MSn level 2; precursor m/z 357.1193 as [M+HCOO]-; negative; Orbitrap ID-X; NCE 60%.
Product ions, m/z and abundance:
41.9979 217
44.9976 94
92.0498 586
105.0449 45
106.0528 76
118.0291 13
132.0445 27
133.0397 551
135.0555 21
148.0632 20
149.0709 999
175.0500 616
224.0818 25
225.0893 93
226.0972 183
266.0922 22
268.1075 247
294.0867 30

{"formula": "C16H16N4O3", "groups": "amide, urea, benzene ring", "smiles": "CC(=O)Nc1ccc(NC(=O)c2ccc(NC(N)=O)cc2)cc1"}
